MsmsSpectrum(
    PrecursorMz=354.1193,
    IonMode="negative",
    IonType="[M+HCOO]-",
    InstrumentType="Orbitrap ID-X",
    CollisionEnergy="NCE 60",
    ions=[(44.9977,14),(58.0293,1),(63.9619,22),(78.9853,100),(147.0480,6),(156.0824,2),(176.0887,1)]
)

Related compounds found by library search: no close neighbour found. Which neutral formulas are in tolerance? C13H21F2NO3S (+0.2 ppm), C15H19NO6 (-0.5 ppm), C16H20FNO2S (+3.9 ppm); 15 CHNOPSFCl formulas within 5 ppm. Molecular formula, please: C13H21F2NO3S. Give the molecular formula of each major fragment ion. 147.0480 C6H11O2S-, 78.9853 CH3O2S-, 63.9619 O2S-. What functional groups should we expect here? amide; sulfone. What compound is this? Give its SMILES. O=C(CS(=O)(=O)C1CCCC1)NC1CCC(F)(F)CC1.
